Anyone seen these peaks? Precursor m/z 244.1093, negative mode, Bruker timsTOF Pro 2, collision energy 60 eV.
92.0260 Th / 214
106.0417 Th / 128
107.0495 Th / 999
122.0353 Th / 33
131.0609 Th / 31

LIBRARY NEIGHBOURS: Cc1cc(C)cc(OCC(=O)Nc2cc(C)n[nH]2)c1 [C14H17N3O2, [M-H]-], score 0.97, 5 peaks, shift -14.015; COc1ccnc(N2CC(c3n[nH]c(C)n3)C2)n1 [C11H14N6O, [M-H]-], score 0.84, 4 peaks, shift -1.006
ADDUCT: [M-H]-
CANDIDATE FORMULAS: C13H15N3O2 (+0.6 ppm), C8H16ClN7 (+4.1 ppm), C7H17F2N3O4 (-8.7 ppm); 10 CHNOPSFCl formulas within 10 ppm
FORMULA: C13H15N3O2
NAME: N-(3-methyl-1H-pyrazol-5-yl)-2-(3-methylphenoxy)acetamide
SMILES: Cc1cccc(OCC(=O)Nc2cc(C)n[nH]2)c1
